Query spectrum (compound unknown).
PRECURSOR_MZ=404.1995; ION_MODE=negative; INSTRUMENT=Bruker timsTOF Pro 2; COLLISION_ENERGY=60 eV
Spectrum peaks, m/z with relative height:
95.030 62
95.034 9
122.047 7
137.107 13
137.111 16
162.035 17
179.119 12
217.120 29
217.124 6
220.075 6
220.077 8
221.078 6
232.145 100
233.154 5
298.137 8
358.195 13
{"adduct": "[M+HCOO]-", "formula": "C20H26FN3O2", "smiles": "Cn1cc(C(=O)NC2(c3cccc(F)c3)CCOCC2)c(C(C)(C)C)n1"}
